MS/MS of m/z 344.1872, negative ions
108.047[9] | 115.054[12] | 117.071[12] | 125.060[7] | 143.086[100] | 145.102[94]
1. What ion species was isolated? [M-H]-
2. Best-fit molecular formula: C20H27NO4
3. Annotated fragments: 145.102 C11H13-; 143.086 C11H11-; 115.054 C9H7-
4. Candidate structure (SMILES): O=C(O)c1ccccc1CC1CCN(C(=O)CCC2CCOC2)CC1
5. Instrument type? Bruker timsTOF Pro 2
6. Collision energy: 60 eV
7. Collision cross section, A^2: 189.0
